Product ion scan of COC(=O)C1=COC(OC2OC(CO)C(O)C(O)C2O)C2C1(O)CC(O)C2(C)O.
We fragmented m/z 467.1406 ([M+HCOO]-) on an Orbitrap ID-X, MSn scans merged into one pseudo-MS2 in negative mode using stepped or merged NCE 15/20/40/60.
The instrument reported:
+++ >30%: 59.0137 71.0137 89.0244 179.0560 223.0605
++ 5-30%: 44.9980 101.0243 119.0350 169.0506 241.0710 385.1122 403.1228
